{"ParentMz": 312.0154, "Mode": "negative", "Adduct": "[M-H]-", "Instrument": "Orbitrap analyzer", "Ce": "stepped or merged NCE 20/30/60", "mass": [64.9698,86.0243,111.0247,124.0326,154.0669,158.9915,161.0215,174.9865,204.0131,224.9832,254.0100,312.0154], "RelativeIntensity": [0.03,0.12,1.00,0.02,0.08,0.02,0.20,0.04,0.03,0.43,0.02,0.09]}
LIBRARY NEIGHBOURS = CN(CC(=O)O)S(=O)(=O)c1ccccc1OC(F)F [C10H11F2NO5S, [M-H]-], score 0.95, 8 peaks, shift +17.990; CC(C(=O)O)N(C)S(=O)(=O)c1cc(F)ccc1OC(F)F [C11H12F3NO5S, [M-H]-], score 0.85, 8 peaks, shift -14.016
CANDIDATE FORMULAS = C8H12F5NO2S2 (-0.9 ppm), C11H3F4N5O2 (+1.2 ppm), C10H10F3NO5S (-1.6 ppm); 36 CHNOPSFCl formulas within 5 ppm
FORMULA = C10H10F3NO5S
PRECURSOR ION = C10H9F3NO5S-
FRAGMENTS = 161.0215 C7H4F3O-; 111.0247 C6H4FO-; 86.0243 C3H4NO2-
SMILES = CN(CC(=O)O)S(=O)(=O)c1cc(F)ccc1OC(F)F
